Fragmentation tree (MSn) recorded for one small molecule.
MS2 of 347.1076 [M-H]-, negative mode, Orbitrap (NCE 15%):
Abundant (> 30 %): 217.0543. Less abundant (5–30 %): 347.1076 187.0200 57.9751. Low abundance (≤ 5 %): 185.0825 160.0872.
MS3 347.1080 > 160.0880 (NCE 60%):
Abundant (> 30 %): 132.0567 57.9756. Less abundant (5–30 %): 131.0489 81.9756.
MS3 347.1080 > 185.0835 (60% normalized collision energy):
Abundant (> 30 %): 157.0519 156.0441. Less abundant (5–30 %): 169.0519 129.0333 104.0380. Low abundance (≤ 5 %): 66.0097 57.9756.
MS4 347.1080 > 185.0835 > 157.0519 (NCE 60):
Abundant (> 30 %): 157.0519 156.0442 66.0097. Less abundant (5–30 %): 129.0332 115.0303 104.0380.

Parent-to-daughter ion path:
C18H15N6S- -(C8H6N2S)-> C10H9N4- -(C2H4)-> C8H5N4-
1. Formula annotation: C18H16N6S
2. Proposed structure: CCn1c2ccccc2n2c(SCc3nc4ccccc4[nH]3)nnc12
3. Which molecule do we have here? 1H-benzimidazol-2-ylmethyl 9-ethyl-9H-[1,2,4]triazolo[4,3-a]benzimidazol-3-yl sulfide
